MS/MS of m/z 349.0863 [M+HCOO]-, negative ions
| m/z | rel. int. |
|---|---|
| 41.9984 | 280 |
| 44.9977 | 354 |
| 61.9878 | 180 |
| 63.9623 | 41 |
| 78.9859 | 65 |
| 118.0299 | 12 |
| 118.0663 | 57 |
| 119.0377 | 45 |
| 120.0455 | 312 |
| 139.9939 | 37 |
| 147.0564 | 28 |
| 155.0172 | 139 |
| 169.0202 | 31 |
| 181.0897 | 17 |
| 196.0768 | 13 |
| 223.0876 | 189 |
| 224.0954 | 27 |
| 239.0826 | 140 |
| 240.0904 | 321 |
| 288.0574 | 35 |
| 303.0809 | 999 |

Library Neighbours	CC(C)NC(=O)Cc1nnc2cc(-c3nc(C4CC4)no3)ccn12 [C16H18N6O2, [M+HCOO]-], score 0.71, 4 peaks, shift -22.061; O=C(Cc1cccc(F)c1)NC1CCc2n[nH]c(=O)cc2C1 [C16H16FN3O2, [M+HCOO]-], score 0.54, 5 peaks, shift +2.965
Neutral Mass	304.0882
Formula	C15H16N2O3S
Fragments	303.0809 C15H15N2O3S-; 223.0876 C14H11N2O-; 155.0172 C7H7O2S-; 120.0455 C7H6NO-; 41.9984 CNO-
Neutral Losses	CH2O2 (formic acid from the adduct) to 303.0809
Diagnostic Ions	41.9984 = cyanate
Smiles	CS(=O)(=O)c1ccc(NCc2ccc(C(N)=O)cc2)cc1
Instrument	Orbitrap ID-X, MSn scans merged into one pseudo-MS2
Collision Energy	merged NCE 15/20/40/60
